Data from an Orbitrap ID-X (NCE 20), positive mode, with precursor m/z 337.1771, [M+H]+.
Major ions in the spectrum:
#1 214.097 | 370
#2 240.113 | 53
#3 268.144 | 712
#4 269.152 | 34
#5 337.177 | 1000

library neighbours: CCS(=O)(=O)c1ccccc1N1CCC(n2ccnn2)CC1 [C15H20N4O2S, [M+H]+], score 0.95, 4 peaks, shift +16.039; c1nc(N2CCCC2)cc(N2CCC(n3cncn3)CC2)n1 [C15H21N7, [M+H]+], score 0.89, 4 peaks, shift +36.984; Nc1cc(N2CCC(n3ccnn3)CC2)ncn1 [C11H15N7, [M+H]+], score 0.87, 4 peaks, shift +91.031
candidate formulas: C18H20N6O (-0.1 ppm), C10H21F5N6O (+0.4 ppm), C17H24F4O2 (-4.2 ppm), C15H26F2N2O2S (+4.5 ppm); 20 CHNOPSFCl formulas within 5 ppm
formula: C18H20N6O
precursor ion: C18H21N6O+
smiles: COc1ccccc1-c1ccc(N2CCC(n3ccnn3)CC2)nn1
